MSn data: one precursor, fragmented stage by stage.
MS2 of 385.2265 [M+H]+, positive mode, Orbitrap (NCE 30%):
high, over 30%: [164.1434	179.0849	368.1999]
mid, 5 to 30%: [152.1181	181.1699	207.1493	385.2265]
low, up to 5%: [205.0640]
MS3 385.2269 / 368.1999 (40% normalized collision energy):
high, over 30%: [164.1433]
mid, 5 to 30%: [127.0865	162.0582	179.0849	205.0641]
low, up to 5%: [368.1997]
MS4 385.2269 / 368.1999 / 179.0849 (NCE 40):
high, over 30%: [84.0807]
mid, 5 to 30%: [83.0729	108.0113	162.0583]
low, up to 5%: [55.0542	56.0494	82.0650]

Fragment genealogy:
C18H33N4O3S+, minus H3N gives C18H30N3O3S+, minus C12H15NO gives C6H15N2O2S+
Question: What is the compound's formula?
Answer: C18H32N4O3S
Question: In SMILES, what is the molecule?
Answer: CS(=O)(=O)N1CCCC1CNC(=O)NCC1(N)C2CC3CC(C2)CC1C3
